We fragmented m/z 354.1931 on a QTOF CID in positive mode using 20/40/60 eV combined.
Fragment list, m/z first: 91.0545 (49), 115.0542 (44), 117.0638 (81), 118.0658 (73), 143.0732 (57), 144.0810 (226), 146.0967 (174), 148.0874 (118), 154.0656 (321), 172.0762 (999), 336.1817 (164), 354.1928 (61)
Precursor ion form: [M+H]+. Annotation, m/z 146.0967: C10H12N+. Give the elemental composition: C19H23N5O2. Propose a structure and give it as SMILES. CCn1c(C(=O)NCC2CC(c3nnc[nH]3)CC2O)cc2ccccc21.
